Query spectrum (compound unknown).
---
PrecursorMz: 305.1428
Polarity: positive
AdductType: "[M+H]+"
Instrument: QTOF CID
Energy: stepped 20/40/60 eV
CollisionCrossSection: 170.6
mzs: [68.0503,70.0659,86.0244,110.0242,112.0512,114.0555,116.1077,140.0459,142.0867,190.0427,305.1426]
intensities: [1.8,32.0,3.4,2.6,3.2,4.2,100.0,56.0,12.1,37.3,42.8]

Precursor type [M+H]+; M(neutral) = 305.1428 - 1.0073 = 304.1355 Da.
Elemental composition C12H18F2N4O3 (+2.7 ppm, RDBE 5), picked from 31 formulas within 10 ppm.
Subformula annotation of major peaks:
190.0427 C6H6F2N3O2+, loss of C6H13NO
142.0867 C7H12NO2+, loss of C5H7F2N3O
140.0459 C5H6N3O2+, loss of C7H13F2NO
116.1077 C6H14NO+, loss of C6H5F2N3O2
70.0659 C4H8N+, loss of C8H11F2N3O3; pyrrolinium (proline/pyrrolidine immonium)
Structural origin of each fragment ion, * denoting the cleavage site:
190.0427 *C(=O)Nc1cc(OC(F)F)n(C)n1
142.0867 *C(=O)N1CCC(OCC)C1
140.0459 *Oc1cc(NC(*)=O)nn1C
116.1077 *N1CCC(OCC)C1
Structure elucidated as CCOC1CCN(C(=O)Nc2cc(OC(F)F)n(C)n2)C1; its formula is C12H18F2N4O3.
Heads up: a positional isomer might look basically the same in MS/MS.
